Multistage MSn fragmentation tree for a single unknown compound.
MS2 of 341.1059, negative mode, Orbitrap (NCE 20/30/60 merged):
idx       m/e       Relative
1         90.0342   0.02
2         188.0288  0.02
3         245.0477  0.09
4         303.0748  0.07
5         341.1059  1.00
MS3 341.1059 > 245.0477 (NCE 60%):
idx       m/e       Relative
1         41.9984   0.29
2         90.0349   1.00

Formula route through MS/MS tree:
C19H18ClN2O2- -(C6H8O)-> C13H10ClN2O-
{"adduct": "[M-H]-", "formula": "C19H19ClN2O2", "smiles": "O=C(Nc1ccccc1)c1ccc(Cl)c(NC(=O)C2CCCC2)c1"}
